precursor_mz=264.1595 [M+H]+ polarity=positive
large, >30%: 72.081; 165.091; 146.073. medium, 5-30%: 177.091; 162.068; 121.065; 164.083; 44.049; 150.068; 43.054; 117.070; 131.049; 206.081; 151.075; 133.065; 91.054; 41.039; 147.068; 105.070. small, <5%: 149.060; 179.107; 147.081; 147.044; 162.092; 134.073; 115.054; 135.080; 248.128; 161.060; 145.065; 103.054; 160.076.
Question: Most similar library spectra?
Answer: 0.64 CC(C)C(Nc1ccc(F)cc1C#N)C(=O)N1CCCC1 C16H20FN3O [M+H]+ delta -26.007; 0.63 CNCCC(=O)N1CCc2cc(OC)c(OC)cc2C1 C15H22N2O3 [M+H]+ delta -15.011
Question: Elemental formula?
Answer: C15H21NO3
Question: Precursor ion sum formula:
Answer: C15H22NO3+
Question: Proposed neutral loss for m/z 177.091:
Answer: C4H9NO
Question: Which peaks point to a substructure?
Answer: 121.065 = methoxybenzyl
Question: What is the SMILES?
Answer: CCCN1CCc2cc(OC)c(OC)cc2CC1=O
Question: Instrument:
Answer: Orbitrap ID-X
Question: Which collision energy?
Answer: 60% (normalized)
